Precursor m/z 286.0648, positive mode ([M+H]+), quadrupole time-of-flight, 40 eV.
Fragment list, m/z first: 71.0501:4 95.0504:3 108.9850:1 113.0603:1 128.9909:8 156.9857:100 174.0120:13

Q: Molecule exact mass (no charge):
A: 285.0568
Q: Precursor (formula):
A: C13H14ClFNO3+
Q: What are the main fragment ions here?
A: 174.0120 C7H6ClFNO+; 156.9857 C7H3ClFO+; 128.9909 C6H3ClF+; 71.0501 C4H7O+
Q: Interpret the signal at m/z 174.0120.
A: C7H6ClFNO+
Q: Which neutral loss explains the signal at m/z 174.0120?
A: C6H8O2
Q: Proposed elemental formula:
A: C13H13ClFNO3
Q: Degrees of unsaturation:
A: 7
Q: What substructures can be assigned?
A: carboxylic acid; amide; benzene ring; aryl fluoride; aryl chloride
Q: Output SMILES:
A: O=C(O)CC(NC(=O)c1cc(Cl)ccc1F)C1CC1
Q: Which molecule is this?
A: 3-[(5-chloro-2-fluorophenyl)formamido]-3-cyclopropylpropanoic acid
